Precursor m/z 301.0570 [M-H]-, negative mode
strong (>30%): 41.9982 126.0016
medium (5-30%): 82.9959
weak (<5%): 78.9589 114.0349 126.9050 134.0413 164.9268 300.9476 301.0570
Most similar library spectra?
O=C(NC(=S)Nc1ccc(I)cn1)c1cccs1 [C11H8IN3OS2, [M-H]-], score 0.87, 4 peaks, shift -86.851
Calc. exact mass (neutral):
302.0638
Formula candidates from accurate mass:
C9H14F3N2O4P (-0.2 ppm), C12H14O9 (+1.6 ppm), C14H11FN4OS (+1.7 ppm), C9H15FO10 (-2.1 ppm), C12H13F2N2O3P (+3.6 ppm); 26 CHNOPSFCl formulas within 5 ppm
Assigned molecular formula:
C14H11FN4OS
List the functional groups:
amide, benzene ring, thiophene, aryl fluoride
Suggested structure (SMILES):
O=C(NCc1cn(-c2ccc(F)cc2)nn1)c1cccs1
Instrument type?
Orbitrap ID-X
CE:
stepped or merged NCE 15/20/60
